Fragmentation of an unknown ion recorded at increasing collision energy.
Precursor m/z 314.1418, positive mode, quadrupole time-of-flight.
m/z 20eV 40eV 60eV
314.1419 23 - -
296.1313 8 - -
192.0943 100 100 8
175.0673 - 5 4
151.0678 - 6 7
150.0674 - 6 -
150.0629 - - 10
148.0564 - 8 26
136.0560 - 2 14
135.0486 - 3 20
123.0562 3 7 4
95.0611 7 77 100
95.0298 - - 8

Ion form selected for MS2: [M+H]+. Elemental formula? C16H16FN5O. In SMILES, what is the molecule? Cc1cc(CC(=O)Nc2cc(C)n(-c3cccc(F)c3)n2)n[nH]1. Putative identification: N-[1-(3-fluorophenyl)-5-methyl-1H-pyrazol-3-yl]-2-(5-methyl-1H-pyrazol-3-yl)acetamide.
